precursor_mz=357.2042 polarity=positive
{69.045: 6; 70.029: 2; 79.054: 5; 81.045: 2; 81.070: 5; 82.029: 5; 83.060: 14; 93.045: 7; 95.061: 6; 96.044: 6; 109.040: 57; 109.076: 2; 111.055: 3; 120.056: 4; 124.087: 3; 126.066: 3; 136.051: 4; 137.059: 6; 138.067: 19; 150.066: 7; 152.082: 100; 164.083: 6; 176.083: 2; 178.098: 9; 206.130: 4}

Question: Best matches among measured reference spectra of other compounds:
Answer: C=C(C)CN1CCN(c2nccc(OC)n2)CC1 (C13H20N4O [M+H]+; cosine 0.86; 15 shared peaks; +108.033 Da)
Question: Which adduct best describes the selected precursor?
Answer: [M+H]+
Question: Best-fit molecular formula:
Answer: C18H24N6O2
Question: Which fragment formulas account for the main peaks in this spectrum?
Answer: 178.098 C9H12N3O+; 152.082 C7H10N3O+; 138.067 C6H8N3O+; 109.040 C5H5N2O+; 83.060 C4H7N2+
Question: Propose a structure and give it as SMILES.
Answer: COc1ccnc(N2CCCC(N(Cc3cncnc3)C(C)=O)CC2)n1
Question: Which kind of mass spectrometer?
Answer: Bruker timsTOF Pro 2
Question: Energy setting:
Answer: 60 eV
Question: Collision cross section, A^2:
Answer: 184.0
